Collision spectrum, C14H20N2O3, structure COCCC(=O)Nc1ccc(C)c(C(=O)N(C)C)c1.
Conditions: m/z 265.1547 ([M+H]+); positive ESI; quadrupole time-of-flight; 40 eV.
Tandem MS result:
major (> 30 %) | 72.045 [C3H6NO+] 106.065 [C7H8N+] 132.045 [C8H6NO+] 134.061 [C8H8NO+]
moderate (5–30 %) | 89.039 [C7H5+] 104.050 [C7H6N+] 117.034 [C8H5O+] 134.096 [C9H12N+] 160.039 [C9H6NO2+] 160.076 [C10H10NO+] 177.103 [C10H13N2O+] 179.118 [C10H15N2O+]
CCS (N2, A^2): 165.4
